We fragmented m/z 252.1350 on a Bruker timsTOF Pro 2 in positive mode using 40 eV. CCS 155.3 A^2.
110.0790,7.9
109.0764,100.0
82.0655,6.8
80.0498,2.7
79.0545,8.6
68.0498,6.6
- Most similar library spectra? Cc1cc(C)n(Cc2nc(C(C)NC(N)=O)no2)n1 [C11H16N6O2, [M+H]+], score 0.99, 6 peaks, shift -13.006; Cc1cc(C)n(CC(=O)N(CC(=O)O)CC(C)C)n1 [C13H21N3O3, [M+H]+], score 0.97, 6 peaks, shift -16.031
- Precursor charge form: [M+H]+
- Formula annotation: C12H17N3O3
- Interpreted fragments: 109.0764 C6H9N2+; 82.0655 C5H8N+; 68.0498 C4H6N+
- Functional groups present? carboxylic acid; amide; pyrazole
- Annotated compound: 2-[N-cyclopropyl-2-(3,5-dimethyl-1H-pyrazol-1-yl)acetamido]acetic acid
- Assigned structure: Cc1cc(C)n(CC(=O)N(CC(=O)O)C2CC2)n1
